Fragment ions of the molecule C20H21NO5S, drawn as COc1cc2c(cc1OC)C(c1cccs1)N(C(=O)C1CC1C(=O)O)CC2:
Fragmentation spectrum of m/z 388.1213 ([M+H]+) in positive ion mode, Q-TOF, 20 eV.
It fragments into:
- 30-100%: 304.119 [C16H18NO5+]
- 5-30%: 192.102 [C11H14NO2+]; 259.079 [C15H15O2S+]
- 0-5%: 225.092
Collision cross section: 193.4
